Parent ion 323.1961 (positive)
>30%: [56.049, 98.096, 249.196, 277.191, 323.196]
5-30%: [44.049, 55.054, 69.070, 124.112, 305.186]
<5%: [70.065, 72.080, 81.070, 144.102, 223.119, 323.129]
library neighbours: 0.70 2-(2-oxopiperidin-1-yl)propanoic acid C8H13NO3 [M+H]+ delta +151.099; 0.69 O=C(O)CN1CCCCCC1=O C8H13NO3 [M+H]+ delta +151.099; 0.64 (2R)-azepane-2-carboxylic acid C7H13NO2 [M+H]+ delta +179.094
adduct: [M+H]+
formula: C17H26N2O4
name: Perindoprilat Lactam A
smiles: O=C1C(C)N(C(CCC)C(=O)O)C(=O)C2CC3CCCCC3N12
instrument: Orbitrap ID-X, MSn scans merged into one pseudo-MS2
collision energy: NCE 20/30/40/60 merged
